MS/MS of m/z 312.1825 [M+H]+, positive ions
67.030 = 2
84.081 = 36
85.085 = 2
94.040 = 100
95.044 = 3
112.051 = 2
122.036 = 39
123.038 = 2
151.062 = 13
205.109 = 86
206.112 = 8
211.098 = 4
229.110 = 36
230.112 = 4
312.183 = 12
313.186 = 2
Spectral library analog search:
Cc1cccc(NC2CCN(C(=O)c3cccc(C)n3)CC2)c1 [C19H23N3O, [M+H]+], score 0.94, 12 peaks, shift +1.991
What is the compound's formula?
C17H21N5O
Top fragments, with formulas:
205.109 C10H13N4O+, 122.036 C5H4N3O+, 94.040 C4H4N3+
Going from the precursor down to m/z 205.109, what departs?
C7H9N
Peaks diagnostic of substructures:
84.081 = tetrahydropyridinium (piperidine type)
Anyone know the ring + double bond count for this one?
10
Compound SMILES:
Cc1ccc(NC2CCN(C(=O)c3nccnc3N)CC2)cc1
MS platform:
Bruker timsTOF Pro 2
Collision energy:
stepped 20/40/60 eV
Collision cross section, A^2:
174.1
